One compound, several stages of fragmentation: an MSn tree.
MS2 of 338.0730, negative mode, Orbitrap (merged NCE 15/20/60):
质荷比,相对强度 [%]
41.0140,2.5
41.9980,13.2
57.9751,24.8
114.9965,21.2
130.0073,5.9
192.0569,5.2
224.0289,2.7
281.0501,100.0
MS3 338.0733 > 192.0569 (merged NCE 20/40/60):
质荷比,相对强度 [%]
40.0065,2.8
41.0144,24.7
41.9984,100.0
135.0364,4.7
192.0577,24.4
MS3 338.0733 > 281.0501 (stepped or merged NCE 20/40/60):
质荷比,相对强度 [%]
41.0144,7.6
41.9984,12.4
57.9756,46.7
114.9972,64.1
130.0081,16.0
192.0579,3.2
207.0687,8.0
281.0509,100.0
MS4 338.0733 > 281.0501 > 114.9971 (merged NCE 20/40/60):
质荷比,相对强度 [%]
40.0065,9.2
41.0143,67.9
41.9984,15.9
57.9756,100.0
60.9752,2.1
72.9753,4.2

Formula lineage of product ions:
C13H13FN5O3S- -(C2H3NO)-> C11H10FN4O2S- -(C8H7FN2O)-> C3H3N2OS-
ADDUCT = [M-H]-
FORMULA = C13H14FN5O3S
SMILES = CNC(=O)NC(=O)CSc1nnc(CNc2ccc(F)cc2)o1
